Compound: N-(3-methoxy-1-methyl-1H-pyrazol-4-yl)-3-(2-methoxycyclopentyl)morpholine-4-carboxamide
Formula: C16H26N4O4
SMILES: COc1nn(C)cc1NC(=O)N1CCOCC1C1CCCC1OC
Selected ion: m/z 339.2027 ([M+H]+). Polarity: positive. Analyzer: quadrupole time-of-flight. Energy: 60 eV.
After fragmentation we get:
strong (>30%): 86.061 [C4H8NO+]
medium (5-30%): 139.039 114.055 [C5H8NO2+] 77.040 [C6H5+] 126.067 [C5H8N3O+] 91.055 [C7H7+] 154.061 [C6H8N3O2+]
